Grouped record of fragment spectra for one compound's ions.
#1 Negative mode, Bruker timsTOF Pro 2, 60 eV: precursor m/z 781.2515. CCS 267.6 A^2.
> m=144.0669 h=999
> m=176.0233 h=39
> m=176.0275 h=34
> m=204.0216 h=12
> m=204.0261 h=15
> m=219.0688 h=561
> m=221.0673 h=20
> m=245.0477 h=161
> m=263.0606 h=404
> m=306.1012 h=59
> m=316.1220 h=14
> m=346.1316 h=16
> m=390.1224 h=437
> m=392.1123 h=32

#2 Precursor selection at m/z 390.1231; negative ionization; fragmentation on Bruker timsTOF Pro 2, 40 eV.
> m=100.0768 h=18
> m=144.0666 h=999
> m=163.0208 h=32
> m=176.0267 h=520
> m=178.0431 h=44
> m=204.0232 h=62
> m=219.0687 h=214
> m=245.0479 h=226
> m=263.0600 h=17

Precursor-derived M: 391.1294 from 781.2515 as [2M-H]-, 391.1304 from 390.1231 as [M-H]-.
FORMULA	C19H22ClN3O4
FRAGMENTS	from the [M-H]- precursor, 245.0479 C13H10ClN2O-, 219.0687 C12H12ClN2-, 176.0267 C10H7ClN-, 144.0666 C6H10NO3-
SMILES	Cc1nn(-c2ccc(Cl)cc2)c(C)c1CC(=O)N1CCOC(CC(=O)O)C1
